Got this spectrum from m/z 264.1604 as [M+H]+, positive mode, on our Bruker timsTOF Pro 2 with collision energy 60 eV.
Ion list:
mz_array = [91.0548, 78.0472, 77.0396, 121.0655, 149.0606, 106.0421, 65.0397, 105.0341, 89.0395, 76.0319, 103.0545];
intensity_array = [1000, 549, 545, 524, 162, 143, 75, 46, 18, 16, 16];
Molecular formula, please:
C15H21NO3
Name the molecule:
4-methoxy-N-[(1R,2S)-2-(methoxymethyl)cyclobutyl]-2-methylbenzamide
Enter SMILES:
COCC1CCC1NC(=O)c1ccc(OC)cc1C
